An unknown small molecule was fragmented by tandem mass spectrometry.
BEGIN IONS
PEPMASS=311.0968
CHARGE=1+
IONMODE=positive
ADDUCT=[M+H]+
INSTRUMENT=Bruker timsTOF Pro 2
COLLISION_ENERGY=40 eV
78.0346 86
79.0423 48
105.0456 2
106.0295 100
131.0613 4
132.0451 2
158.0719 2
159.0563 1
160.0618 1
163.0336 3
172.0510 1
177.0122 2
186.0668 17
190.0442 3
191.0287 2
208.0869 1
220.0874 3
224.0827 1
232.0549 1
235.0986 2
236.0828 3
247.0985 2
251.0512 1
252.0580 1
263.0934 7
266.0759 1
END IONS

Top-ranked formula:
C16H14N4OS
Q: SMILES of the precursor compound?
CSc1cnn(-c2ccccc2)c1NC(=O)c1cccnc1
